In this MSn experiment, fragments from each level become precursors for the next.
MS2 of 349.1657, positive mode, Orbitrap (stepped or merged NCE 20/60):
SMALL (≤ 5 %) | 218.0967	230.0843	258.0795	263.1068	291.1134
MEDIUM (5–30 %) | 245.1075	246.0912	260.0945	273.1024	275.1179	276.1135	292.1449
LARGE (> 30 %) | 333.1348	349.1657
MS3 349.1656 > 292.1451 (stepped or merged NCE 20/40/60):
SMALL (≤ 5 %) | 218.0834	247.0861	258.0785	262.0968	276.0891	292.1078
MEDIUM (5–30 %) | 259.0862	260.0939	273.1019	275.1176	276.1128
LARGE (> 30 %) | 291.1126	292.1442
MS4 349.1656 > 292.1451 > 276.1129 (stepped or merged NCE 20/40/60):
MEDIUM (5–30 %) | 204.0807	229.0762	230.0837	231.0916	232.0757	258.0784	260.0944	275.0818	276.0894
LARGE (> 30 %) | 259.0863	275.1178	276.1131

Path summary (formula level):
C20H21N4O2+ -(C2H3NO)-> C18H18N3O+ -(CH4)-> C17H14N3O+
Adduct: [M+H]+
Formula: C20H20N4O2
Smiles: CCc1c(-c2ccc(C(=O)NC)nc2)cnc(N)c1-c1ccc(O)cc1
